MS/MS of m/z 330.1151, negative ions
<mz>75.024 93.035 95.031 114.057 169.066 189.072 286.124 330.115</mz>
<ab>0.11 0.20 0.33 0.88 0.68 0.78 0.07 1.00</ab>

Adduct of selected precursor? [M-H]-
Determine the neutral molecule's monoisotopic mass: 331.1220
What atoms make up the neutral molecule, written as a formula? C18H18FNO4
Which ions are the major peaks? 286.124 C17H17FNO2-; 189.072 C12H10FO-; 169.066 C12H9O-; 114.057 C5H8NO2-; 95.031 C6H4F-; 75.024 C6H3-
Q: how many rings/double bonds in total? 10
Structure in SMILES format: O=C(O)C1CCN(C(=O)CCc2ccc(-c3ccccc3F)o2)C1
Instrument: Bruker timsTOF Pro 2
CE: 20/40/60 eV combined
Collision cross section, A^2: 180.5
